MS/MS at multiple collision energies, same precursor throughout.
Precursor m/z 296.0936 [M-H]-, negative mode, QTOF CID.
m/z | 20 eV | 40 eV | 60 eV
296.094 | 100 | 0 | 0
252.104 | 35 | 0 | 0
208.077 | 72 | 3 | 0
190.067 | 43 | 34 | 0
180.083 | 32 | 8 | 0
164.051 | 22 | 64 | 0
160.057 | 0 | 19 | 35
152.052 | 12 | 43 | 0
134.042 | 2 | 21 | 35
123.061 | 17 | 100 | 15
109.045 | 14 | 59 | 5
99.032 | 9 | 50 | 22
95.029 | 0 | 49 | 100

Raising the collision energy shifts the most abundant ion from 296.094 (C14H15FNO5-) to 95.029 (C6H4F-).
- Elemental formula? C14H16FNO5
- Which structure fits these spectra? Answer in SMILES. O=C(O)CN(Cc1ccc(F)cc1)C(=O)C1COCCO1
